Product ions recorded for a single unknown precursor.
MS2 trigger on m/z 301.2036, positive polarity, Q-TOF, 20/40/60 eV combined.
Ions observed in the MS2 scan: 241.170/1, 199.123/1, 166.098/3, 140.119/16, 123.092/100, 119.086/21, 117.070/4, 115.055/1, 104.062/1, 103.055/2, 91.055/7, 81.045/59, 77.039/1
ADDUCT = [M+H]+
FORMULA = C17H24N4O
SMILES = c1cc(CNC(=O)NCc2ccccc2CC)nn1C(C)C
NAME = 1-[(2-ethylphenyl)methyl]-3-{[1-(propan-2-yl)-1H-pyrazol-3-yl]methyl}urea
